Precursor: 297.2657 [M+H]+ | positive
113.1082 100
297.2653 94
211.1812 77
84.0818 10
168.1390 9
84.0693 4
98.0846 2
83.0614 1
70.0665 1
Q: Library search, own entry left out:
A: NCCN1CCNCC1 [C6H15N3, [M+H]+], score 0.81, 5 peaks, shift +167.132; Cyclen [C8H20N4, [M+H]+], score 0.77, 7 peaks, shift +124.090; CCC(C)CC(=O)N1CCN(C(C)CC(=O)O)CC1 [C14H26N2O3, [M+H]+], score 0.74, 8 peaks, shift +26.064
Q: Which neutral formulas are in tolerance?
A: C16H32N4O (+2.7 ppm), C9H29FN10 (+7.9 ppm)
Q: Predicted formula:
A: C16H32N4O
Q: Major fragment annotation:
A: 211.1812 C12H23N2O+, 168.1390 C10H18NO+, 113.1082 C6H13N2+, 84.0818 C5H10N+, 84.0693 C4H8N2+
Q: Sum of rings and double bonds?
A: 3
Q: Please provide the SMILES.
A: CCC(CC)C(=O)N1CCN(CCN2CCNCC2)CC1
Q: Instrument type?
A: Bruker timsTOF Pro 2
Q: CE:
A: stepped 20/40/60 eV
Q: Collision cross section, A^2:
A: 172.3
